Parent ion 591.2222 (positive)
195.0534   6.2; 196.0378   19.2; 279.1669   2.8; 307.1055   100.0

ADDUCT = [2M+Na]+
NEUTRAL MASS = 284.1161
FORMULA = C16H16N2O3
GROUPS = carboxylic acid; amide; benzene ring; pyridine
SMILES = O=C(NC1(C(=O)O)CCCC1)c1cccc2cccnc12
INSTRUMENT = Bruker timsTOF Pro 2
COLLISION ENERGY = 40 eV
CCS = 243.3
